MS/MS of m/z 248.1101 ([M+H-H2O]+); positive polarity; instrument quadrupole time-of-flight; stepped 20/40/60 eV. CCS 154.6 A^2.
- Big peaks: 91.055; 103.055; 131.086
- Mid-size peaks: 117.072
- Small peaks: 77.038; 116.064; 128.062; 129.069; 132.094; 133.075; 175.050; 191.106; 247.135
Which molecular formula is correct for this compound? C14H19NO2S. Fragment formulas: 132.094 C10H12+; 131.086 C10H11+; 129.069 C10H9+; 103.055 C8H7+; 91.055 C7H7+. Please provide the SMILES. CS(=O)CCNC(=O)C1(c2ccccc2)CCC1.
